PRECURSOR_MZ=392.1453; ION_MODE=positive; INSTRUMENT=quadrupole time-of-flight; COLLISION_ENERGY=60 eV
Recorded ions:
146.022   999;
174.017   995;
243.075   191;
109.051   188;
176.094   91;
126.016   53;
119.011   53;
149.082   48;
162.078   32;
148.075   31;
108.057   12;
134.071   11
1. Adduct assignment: [M+H]+
2. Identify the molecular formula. C17H16F3N7O
3. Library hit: 1-{5-methyl-[1,2,4]triazolo[1,5-a]pyrimidin-7-yl}-4-[3-(trifluoromethyl)pyridine-4-carbonyl]piperazine
4. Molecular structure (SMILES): N1(c2cc(C)nc3ncnn23)CCN(C(=O)c2ccncc2C(F)(F)F)CC1
